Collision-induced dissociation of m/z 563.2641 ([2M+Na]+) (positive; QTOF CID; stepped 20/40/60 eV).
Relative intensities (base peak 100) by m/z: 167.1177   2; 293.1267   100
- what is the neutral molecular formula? C16H18N2O2
- Fragmentation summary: 293.1267 C16H18N2NaO2+
- Connectivity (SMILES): CC1c2ccccc2CCN1C(=O)c1ccc(CN)o1
